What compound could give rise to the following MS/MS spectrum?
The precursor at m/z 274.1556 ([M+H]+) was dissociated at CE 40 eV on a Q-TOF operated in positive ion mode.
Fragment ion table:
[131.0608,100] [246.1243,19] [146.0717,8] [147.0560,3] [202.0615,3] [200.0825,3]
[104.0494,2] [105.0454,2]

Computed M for [M+H]+: 274.1556 - 1.0073 = 273.1483
Accurate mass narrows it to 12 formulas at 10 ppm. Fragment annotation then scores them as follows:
C8H19N9S -0.3 ppm, 18%
C15H19N3O2 +2.2 ppm, 100%
C10H20ClN7 +5.3 ppm, 20%
C8H16FN9O +7.8 ppm, 20%
Fragment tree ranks C15H19N3O2 first (+2.2 ppm, RDBE 8).
Fragments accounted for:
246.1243 C13H16N3O2+, loss of ethylene (C2H4)
147.0560 C8H7N2O+, loss of C7H13NO
146.0717 C8H8N3+, loss of C7H12O2
131.0608 C8H7N2+, loss of C7H13NO2
What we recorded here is 4-{1-[5-(1-methoxypropyl)-1,2,4-oxadiazol-3-yl]cyclobutyl}pyridine, with formula C15H19N3O2 and SMILES CCC(OC)c1nc(C2(c3ccncc3)CCC2)no1.
